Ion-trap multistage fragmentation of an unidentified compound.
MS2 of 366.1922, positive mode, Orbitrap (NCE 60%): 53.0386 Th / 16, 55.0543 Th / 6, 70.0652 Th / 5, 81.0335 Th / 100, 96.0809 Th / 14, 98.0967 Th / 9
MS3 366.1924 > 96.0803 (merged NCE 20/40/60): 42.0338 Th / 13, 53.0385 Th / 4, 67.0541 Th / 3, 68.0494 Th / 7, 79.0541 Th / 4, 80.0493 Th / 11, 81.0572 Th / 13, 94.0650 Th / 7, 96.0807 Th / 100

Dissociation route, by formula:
C20H24N5O2+ -(C14H14N4O2)-> C6H10N+
- Anyone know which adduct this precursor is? [M+H]+
- Molecular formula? C20H23N5O2
- Proposed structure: c1(-n2cccn2)cccc(C(=O)N(Cc2ccco2)C2CCN(C)CC2)n1
- Best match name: N-[(furan-2-yl)methyl]-N-(1-methylpiperidin-4-yl)-6-(1H-pyrazol-1-yl)pyridine-2-carboxamide
